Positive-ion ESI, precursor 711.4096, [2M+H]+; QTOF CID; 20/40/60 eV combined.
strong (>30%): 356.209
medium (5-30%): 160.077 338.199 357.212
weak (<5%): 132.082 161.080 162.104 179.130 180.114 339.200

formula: C19H25N5O2
smiles: Cc1ccc(C(=O)NCC2CC(c3nncn3C)CC2O)c(C2CC2)n1
